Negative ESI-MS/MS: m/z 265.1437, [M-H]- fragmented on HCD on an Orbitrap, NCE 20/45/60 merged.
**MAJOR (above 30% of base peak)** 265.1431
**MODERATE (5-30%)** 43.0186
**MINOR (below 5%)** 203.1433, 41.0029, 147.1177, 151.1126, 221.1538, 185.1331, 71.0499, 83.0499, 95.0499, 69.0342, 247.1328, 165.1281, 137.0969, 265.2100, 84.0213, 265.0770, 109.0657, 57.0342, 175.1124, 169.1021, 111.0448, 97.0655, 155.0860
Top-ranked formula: C15H22O4
Substructures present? carboxylic acid; alcohol
Proposed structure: C=C(C(=O)O)C1CC2(C)C(O)CCC23OC1CC3C
